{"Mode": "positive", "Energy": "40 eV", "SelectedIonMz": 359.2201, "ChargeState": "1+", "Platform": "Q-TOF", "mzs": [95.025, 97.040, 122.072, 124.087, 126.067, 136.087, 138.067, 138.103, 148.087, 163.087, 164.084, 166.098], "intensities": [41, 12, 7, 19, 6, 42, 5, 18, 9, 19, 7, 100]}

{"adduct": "[M+H]+", "formula": "C18H26N6O2", "precursor_ion": "C18H27N6O2+", "fragments": "166.098 C8H12N3O+; 163.087 C9H11N2O+; 148.087 C8H10N3+; 138.103 C7H12N3+; 136.087 C7H10N3+; 124.087 C6H10N3+; 97.040 C4H5N2O+; 95.025 C4H3N2O+", "groups": "amide; pyrazole", "smiles": "C1(CN(C)C(=O)c2ccnn2CC2CCC2)OCCC1c1nc(C)n[nH]1"}
